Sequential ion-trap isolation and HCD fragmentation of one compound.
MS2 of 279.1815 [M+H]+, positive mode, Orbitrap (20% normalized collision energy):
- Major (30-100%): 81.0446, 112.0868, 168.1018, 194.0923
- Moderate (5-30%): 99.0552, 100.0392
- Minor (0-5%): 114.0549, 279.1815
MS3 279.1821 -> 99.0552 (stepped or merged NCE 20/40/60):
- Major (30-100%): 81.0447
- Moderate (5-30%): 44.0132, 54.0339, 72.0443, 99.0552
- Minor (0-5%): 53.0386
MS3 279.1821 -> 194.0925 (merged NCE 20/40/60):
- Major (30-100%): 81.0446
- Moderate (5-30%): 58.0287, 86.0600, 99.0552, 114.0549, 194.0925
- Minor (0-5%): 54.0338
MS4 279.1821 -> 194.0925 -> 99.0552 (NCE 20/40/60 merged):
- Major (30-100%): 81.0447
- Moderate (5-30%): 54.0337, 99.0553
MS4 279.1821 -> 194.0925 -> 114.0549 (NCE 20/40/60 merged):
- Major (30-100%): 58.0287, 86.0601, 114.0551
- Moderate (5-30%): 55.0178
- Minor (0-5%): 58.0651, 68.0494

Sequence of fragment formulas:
C14H23N4O2+ -(C10H16N2O)-> C4H7N2O+
C14H23N4O2+ -(C5H11N)-> C9H12N3O2+ -(C5H5NO)-> C4H7N2O+
C14H23N4O2+ -(C5H11N)-> C9H12N3O2+ -(C4H4N2)-> C5H8NO2+
Which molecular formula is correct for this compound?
C14H22N4O2
Tentative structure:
CN(Cc1ccn[nH]1)C(=O)CCC(=O)NC1CCCC1
